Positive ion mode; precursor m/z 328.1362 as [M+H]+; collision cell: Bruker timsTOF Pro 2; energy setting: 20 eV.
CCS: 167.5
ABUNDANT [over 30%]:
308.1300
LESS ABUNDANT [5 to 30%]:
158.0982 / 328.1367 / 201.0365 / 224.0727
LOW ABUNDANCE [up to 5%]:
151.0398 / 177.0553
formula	C16H19F2NO4
fragments	308.1300 C16H19FNO4+; 201.0365 C9H7F2O3+
neutral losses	FH (hydrogen fluoride) to 308.1300
smiles	N1(C(=O)c2cccc(OC)c2OC(F)F)CCOC2(CCC2)C1
